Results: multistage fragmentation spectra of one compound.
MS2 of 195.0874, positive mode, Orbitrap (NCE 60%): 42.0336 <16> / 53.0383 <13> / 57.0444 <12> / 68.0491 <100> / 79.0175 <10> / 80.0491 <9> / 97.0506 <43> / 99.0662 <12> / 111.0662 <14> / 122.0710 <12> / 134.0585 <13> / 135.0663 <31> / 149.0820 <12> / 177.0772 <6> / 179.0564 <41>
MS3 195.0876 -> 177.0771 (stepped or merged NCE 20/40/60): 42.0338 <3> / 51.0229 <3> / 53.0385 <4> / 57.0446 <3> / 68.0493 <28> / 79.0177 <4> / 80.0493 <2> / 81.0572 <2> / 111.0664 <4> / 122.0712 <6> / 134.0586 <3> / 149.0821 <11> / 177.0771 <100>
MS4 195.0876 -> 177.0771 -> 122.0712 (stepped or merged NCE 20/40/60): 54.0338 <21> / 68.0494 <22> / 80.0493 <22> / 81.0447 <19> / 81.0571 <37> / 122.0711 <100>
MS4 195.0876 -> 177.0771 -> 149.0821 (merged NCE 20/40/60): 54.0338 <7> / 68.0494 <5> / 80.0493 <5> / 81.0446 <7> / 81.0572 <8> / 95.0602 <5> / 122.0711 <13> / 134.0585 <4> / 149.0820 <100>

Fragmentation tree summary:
C8H11N4O2+ -(H2O)-> C8H9N4O+ -(C2HNO)-> C6H8N3+
C8H11N4O2+ -(H2O)-> C8H9N4O+ -(CO)-> C7H9N4+
Adduct	[M+H]+
Formula	C8H10N4O2
Smiles	CC1=C(C(=O)O)Cn2ncnc2N1C
